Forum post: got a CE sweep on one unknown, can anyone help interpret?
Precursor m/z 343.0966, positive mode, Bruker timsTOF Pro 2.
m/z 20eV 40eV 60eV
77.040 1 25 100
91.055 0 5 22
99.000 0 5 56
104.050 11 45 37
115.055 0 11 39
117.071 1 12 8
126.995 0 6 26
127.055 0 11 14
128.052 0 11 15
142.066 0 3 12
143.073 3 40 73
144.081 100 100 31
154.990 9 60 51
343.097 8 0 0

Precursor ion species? [M+H]+
Suggest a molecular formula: C17H15ClN4O2
Structure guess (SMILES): CC(NC(=O)c1ccc(O)c(Cl)c1)c1cn(-c2ccccc2)nn1
